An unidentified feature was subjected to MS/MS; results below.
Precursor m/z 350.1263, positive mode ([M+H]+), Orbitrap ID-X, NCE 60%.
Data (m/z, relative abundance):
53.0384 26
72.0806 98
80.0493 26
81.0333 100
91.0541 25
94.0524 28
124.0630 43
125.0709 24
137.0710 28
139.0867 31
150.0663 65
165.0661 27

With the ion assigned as [M+H]+, the free molecule has mass 350.1263 - 1.0073 = 349.1190.
Of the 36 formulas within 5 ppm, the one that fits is C17H20ClN3O3 (-0.8 ppm, RDBE 9).
Top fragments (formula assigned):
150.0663 C7H8N3O+, loss of C10H13ClO2
139.0867 C7H11N2O+, loss of C10H10ClNO2
137.0710 C7H9N2O+, loss of C10H12ClNO2
81.0333 C5H5O+, loss of C12H16ClN3O2
72.0806 C4H10N+, loss of C13H11ClN2O3
The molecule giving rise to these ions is Cc1nnc(C23COCC2CN(CCOc2ccc(Cl)cc2)C3)o1 (C17H20ClN3O3).
